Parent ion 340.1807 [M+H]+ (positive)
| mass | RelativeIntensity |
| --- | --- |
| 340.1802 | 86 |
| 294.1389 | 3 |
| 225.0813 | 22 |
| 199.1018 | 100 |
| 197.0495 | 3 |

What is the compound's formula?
C15H25N5O2S
Determine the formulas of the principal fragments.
225.0813 C9H13N4OS+, 199.1018 C8H15N4S+, 197.0495 C7H9N4OS+
Functional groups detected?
urea
Which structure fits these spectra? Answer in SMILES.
CCOC1CC(NC(=O)N2CCCN(c3nc(C)ns3)CC2)C1
MS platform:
Bruker timsTOF Pro 2
Energy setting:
20 eV
CCS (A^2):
174.4
